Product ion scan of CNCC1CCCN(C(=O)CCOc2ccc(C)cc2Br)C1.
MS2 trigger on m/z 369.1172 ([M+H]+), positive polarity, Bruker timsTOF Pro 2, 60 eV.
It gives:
89.039 (10) <C7H5+>;
90.047 (12) <C7H6+>;
91.055 (32) <C7H7+>;
92.063 (44) <C7H8+>;
96.082 (20) <C6H10N+>;
98.097 (100) <C6H12N+>;
106.042 (11) <C7H6O+>;
119.050 (7) <C8H7O+>;
120.058 (28) <C8H8O+>;
124.113 (8) <C8H14N+>;
134.037 (57);
152.108 (8) <C9H14NO+>;
162.069 (13) <C10H10O2+>;
168.966 (59) <C7H6Br+>;
170.981 (12) <C7H8Br+>;
198.976 (35) <C8H8BrO+>
CCS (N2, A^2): 173.4
